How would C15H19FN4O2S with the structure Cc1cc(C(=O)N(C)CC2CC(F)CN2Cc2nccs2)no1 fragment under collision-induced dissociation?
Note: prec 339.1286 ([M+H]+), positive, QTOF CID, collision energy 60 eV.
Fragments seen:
80.050 17
82.066 12 C5H8N+
86.007 13
93.057 8
94.066 100 C6H8N+
98.006 93 C4H4NS+
102.072 9 C5H9FN+
110.024 63 C5H4NO2+
112.022 11
114.072 74 C6H9FN+
123.056 58 C6H7N2O+
